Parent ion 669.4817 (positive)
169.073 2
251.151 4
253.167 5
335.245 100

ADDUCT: [2M+H]+
FORMULA: C18H30N4O2
RDBE: 6
SMILES: C1CCCCC1NC(=O)Cn1cc(C(=O)NC(C)C(C)(C)C)cn1
INSTRUMENT: Bruker timsTOF Pro 2
COLLISION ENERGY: 40 eV
CCS: 273.3
